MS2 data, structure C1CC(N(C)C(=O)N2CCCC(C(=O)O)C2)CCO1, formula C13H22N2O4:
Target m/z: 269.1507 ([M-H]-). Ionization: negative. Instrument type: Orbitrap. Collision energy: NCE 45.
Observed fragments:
<pre>
	73.0403, 100% [C2H5N2O-]
	84.0814, 84% [C5H10N-]
	56.0501, 67% [C3H6N-]
	41.9981, 42% [CNO-]
	225.1610, 11% [C12H21N2O2-]
	96.0816, 7% [C6H10N-]
	82.0658, 5% [C5H8N-]
	110.0608, 4% [C6H8NO-]
</pre>
